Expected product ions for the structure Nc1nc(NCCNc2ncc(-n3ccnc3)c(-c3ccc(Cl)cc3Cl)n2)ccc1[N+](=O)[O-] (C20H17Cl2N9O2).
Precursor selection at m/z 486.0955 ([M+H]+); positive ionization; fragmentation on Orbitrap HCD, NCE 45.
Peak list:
109.063 306
122.071 451
134.071 668
135.079 637
138.054 203
147.067 317
164.069 711
181.072 999
296.070 389
306.031 290
319.039 131
332.047 587
